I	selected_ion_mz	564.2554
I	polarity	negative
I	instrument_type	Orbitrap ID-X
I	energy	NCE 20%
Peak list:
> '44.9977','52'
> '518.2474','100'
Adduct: [M+HCOO]-
Candidate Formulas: C25H32F3N7O2 (+0.5 ppm), C22H33F4N7O3 (-1.7 ppm), C32H35F2NO3 (-2.5 ppm); 110 CHNOPSFCl formulas within 5 ppm
Formula: C25H32F3N7O2
Neutral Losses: CH2O2 (formic acid from the adduct) to 518.2474
Class: Piperidines / Phenylpiperidines
Groups: amide; tertiary amine; benzene ring; piperidine; piperazine; trifluoromethyl
Smiles: CC(=O)N1CCN(CCOc2ccc(C3CCN(C4=Nn5c(nnc5C(F)(F)F)CC4)CC3)cc2)CC1
